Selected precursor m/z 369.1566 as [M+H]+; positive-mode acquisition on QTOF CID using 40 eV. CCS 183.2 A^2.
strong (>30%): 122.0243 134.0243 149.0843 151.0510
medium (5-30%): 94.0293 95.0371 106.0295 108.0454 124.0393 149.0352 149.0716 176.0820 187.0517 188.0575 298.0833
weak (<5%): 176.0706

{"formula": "C19H20N4O4", "groups": "amide; pyridine; pyrrolidine", "smiles": "NC(=O)c1ncoc1C1C2CC1N(C(=O)c1ccnc(OC3CCC3)c1)C2"}
